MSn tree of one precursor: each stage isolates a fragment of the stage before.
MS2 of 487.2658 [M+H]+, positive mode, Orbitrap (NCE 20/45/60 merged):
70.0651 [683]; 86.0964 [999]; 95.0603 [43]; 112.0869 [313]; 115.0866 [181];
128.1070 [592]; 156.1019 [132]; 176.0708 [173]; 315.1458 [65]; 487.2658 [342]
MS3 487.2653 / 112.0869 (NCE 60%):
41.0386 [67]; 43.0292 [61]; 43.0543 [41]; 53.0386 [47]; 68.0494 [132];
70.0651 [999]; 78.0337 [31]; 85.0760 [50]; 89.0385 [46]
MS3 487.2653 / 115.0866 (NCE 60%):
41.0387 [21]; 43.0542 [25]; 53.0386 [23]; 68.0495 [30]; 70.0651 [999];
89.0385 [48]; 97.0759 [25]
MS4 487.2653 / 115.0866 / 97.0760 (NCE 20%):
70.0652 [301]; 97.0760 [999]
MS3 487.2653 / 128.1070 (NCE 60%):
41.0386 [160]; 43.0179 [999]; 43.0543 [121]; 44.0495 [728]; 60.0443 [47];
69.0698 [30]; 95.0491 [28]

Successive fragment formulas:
C24H35N6O5+, minus C19H25N3O5 gives C5H10N3+
C24H35N6O5+, minus C17H21N5O4 gives C7H14NO+
{"formula": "C24H34N6O5", "smiles": "CC(=O)NC(CC(C)C)C(=O)NC(CCCN=C(N)N)C(=O)Nc1ccc2c(C)cc(=O)oc2c1", "name": "Ac-Leu-Arg-AMC"}
